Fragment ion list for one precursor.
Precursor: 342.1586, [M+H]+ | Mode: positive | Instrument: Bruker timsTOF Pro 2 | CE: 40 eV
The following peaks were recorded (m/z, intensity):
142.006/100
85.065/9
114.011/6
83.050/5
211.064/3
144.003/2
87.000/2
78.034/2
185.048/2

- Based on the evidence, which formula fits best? C16H24ClN3O3
- Molecular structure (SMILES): COC1COCCC1N1CCN(C(=O)c2cc(Cl)cn2C)CC1
